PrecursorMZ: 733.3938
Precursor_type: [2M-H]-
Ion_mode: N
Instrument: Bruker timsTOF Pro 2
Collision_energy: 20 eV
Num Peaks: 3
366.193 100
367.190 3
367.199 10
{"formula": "C20H25N5O2"}
